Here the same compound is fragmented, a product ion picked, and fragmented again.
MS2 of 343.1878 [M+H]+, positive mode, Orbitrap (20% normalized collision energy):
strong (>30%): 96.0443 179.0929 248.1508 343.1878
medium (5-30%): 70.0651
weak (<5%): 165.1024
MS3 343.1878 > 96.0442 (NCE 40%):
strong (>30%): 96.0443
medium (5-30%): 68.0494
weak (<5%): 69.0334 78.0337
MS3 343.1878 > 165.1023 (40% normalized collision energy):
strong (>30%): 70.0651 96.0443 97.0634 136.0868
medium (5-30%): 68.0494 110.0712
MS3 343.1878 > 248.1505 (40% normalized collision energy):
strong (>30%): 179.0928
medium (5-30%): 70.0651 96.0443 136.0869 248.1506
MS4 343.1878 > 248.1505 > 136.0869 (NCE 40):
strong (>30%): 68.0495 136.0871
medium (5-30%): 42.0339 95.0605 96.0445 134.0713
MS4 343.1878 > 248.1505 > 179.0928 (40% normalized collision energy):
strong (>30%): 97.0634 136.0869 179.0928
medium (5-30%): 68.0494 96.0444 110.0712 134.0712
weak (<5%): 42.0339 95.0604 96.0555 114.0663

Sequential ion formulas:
C17H23N6O2+ -(C12H17N5O)-> C5H6NO+
C17H23N6O2+ -(C8H10N4O)-> C9H13N2O+
C17H23N6O2+ -(C5H5NO)-> C12H18N5O+ -(C5H8N2O)-> C7H10N3+
C17H23N6O2+ -(C5H5NO)-> C12H18N5O+ -(C4H7N)-> C8H11N4O+
1. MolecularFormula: C17H22N6O2
2. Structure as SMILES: Cc1nc2n(n1)CC(NC(=O)N1CCC(Oc3ccncc3)C1)CC2
